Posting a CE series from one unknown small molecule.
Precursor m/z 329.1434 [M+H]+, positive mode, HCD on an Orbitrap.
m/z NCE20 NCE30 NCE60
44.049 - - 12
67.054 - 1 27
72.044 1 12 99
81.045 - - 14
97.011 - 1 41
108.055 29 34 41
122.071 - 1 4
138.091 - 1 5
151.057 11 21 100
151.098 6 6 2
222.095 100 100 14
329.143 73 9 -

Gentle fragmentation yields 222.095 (C12H16NOS+) as the main ion, while stronger fragmentation makes 151.057 (C9H11S+) the main ion.
1. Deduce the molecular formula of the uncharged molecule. C17H20N4OS
2. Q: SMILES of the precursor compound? O=C(NCCn1ccn2nccc12)C1(c2cccs2)CCCC1
